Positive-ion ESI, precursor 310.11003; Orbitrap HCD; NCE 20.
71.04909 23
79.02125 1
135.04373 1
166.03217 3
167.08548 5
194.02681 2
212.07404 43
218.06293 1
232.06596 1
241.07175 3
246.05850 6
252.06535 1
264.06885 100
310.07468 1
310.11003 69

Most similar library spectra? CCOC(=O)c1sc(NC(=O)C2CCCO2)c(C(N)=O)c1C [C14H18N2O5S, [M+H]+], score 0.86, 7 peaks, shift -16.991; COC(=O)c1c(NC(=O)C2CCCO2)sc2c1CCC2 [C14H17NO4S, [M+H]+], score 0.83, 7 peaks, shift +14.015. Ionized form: [M+H]+. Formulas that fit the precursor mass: C9H20N5O3PS (+1.0 ppm), C10H19F4NO3S (+1.9 ppm), C15H19NO4S (-2.3 ppm), C9H18F3NO7 (-2.5 ppm), C19H11N5 (+4.2 ppm); 21 CHNOPSFCl formulas within 5 ppm. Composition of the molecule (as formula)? C15H19NO4S. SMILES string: CCOC(=O)c1c(NC(=O)C2CCCO2)sc2c1CCC2.
